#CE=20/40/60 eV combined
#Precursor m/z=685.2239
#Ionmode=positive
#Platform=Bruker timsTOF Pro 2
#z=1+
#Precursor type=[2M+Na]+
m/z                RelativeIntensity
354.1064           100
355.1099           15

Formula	C16H17N3O5
Precursor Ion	C32H34N6NaO10+
